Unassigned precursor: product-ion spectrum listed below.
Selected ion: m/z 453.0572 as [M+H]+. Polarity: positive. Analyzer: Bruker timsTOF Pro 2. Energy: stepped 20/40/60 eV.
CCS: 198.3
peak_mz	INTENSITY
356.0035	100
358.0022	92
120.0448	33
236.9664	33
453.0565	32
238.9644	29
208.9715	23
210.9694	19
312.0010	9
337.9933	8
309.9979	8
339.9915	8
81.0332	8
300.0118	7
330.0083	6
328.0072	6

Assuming [M+H]+, what neutral mass results? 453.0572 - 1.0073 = 452.0499 Da.
Elemental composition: C21H17BrN4O3, +3.4 ppm, RDBE 15.
Interpreting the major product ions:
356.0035 C16H11BrN3O2+, loss of C5H7NO
337.9933 C16H9BrN3O+, loss of C5H9NO2
328.0072 C15H11BrN3O+, loss of C6H7NO2
309.9979 C15H9BrN3+, loss of C6H9NO3
300.0118 C14H11BrN3+, loss of C7H7NO3
236.9664 C9H6BrN2O+, loss of C12H12N2O2
208.9715 C8H6BrN2+, loss of C13H12N2O3
120.0448 C7H6NO+, loss of C14H12BrN3O2
81.0332 C5H5O+, loss of C16H13BrN4O2
Cleaved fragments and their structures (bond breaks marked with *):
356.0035 *C(=O)c1ccccc1NCc1cc(=O)n2cc(Br)ccc2n1
328.0072 *c1ccccc1NCc1cc(=O)n2cc(Br)ccc2n1
236.9664 *Cc1cc(=O)n2cc(Br)ccc2n1
81.0332 *Cc1ccco1
Confirmed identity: 2-[({7-bromo-4-oxo-4H-pyrido[1,2-a]pyrimidin-2-yl}methyl)amino]-N-[(furan-2-yl)methyl]benzamide, C21H17BrN4O3, O=C(NCc1ccco1)c1ccccc1NCc1cc(=O)n2cc(Br)ccc2n1
